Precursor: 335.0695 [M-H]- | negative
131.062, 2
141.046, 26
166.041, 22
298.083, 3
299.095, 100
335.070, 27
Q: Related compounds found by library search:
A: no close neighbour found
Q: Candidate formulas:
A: C12H20ClF3O3S (-1.8 ppm), C18H13ClN4O (-3.0 ppm), C11H18ClN4O4P (+4.0 ppm), C8H16ClF3N6OS (+6.2 ppm); 104 CHNOPSFCl formulas within 10 ppm
Q: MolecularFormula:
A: C18H13ClN4O
Q: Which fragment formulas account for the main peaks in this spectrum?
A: 299.095 C18H11N4O-, 141.046 C9H5N2-
Q: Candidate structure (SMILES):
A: c12nc(C(Cl)=Cc3cnn4ccccc34)[nH]c(=O)c1cccc2C
Q: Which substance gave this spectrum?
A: 2-(1-chloro-2-{pyrazolo[1,5-a]pyridin-3-yl}ethenyl)-8-methyl-3,4-dihydroquinazolin-4-one
Q: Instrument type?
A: Bruker timsTOF Pro 2
Q: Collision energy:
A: 20/40/60 eV combined
Q: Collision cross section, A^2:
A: 174.9
